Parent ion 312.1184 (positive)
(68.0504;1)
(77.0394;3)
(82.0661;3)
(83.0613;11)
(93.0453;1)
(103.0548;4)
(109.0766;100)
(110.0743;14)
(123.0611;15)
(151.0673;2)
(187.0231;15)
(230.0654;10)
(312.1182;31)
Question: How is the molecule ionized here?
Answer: [M+H]+
Question: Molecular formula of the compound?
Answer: C14H18FN3O2S
Question: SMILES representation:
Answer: Cc1cc(S(=O)(=O)NC(C)c2cnn(C)c2)cc(C)c1F
Question: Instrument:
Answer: Bruker timsTOF Pro 2
Question: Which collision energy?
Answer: stepped 20/40/60 eV
Question: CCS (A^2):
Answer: 178.7
